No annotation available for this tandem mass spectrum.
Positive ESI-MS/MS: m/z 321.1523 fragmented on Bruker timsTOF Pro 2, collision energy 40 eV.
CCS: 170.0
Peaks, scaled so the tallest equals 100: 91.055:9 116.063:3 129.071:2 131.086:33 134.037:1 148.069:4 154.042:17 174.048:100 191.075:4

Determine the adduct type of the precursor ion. [M+H]+. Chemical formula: C16H18F2N4O. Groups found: urea; benzene ring; pyrazole. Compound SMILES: CC1(NC(=O)Nc2ccn(CC(F)F)n2)Cc2ccccc2C1.
